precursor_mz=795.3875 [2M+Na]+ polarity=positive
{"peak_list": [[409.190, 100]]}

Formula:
C25H26N2O2
MS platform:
Bruker timsTOF Pro 2
Collision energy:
60 eV
CCS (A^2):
288.5
